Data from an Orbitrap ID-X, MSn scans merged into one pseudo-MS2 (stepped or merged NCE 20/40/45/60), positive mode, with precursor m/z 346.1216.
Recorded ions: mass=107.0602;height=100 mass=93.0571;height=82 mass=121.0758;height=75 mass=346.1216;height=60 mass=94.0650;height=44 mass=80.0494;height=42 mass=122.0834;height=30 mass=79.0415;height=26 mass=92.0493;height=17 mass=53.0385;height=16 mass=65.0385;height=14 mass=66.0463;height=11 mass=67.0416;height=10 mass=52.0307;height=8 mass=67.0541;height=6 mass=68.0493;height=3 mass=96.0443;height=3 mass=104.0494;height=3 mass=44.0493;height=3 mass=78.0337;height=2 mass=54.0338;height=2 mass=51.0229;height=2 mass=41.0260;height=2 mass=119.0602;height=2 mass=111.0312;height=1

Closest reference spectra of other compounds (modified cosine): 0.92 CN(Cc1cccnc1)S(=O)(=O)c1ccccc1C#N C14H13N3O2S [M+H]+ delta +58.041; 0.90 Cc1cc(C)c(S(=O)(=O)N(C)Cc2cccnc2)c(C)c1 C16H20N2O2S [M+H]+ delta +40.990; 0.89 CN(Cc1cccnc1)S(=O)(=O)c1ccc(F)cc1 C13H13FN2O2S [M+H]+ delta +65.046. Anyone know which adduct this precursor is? [M+H]+. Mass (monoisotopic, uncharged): 345.1147. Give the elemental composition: C17H19N3O3S. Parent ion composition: C17H20N3O3S+. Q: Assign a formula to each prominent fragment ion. 122.0834 C7H10N2+; 121.0758 C7H9N2+; 107.0602 C6H7N2+; 94.0650 C6H8N+; 93.0571 C6H7N+; 92.0493 C6H6N+; 80.0494 C5H6N+; 79.0415 C5H5N+. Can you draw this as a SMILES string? CN(Cc1cccnc1)S(=O)(=O)c1ccc2c(c1)CCCC(=O)N2. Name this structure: N-methyl-2-oxo-N-[(pyridin-3-yl)methyl]-2,3,4,5-tetrahydro-1H-1-benzazepine-7-sulfonamide.
